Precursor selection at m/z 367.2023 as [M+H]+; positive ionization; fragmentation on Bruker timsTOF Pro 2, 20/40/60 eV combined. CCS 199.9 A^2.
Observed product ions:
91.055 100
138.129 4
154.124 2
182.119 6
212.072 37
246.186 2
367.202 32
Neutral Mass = 366.1943
Precursor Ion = C22H27N2O3+
Fragments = 212.072 C13H10NO2+; 182.119 C10H16NO2+; 91.055 C7H7+
Diagnostic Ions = 91.055 = benzyl/tropylium
Formula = C22H26N2O3
Rdbe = 11
Groups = amide, benzene ring, pyridine, piperidine
Smiles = O=C(c1ccc(OCc2ccccc2)nc1)N1CCC(C2CCCO2)CC1
Name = 2-(benzyloxy)-5-[4-(oxolan-2-yl)piperidine-1-carbonyl]pyridine
